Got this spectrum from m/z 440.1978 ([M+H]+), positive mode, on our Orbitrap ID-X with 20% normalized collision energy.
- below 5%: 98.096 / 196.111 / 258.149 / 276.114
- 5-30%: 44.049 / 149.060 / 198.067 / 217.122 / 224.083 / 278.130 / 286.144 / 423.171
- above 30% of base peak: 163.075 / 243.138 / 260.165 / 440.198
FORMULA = C24H26FN3O4
PRECURSOR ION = C24H27FN3O4+
FRAGMENTS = 260.165 C16H22NO2+; 243.138 C16H19O2+; 163.075 C10H11O2+
SMILES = CC1c2cc3c(cc2C2(CCCC2)CN1C(=O)Nc1ccc(F)c(C(N)=O)c1)OCCO3
